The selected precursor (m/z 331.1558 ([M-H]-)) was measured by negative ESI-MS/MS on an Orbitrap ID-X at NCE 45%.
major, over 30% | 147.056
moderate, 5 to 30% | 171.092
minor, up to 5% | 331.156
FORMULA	C20H20N4O
FRAGMENTS	171.092 C11H11N2-, 147.056 C8H7N2O-
GROUPS	benzene ring; piperidine; imidazole
SMILES	Cc1ccc2oc(N3CCC(c4nc5ccccc5[nH]4)CC3)nc2c1
